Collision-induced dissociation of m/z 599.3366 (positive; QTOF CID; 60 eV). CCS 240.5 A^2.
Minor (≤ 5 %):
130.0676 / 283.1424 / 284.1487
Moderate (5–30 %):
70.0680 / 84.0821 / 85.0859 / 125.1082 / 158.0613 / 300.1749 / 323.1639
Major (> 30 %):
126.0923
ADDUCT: [2M+H]+
FORMULA: C17H21N3O2
DIAGNOSTIC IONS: 84.0821 = tetrahydropyridinium (piperidine type)
GROUPS: amide; lactam; nitrile; benzene ring
SMILES: CC1(C)NC(=O)CCC1NC(=O)Cc1ccccc1CC#N
NAME: 2-[2-(cyanomethyl)phenyl]-N-(2,2-dimethyl-6-oxopiperidin-3-yl)acetamide
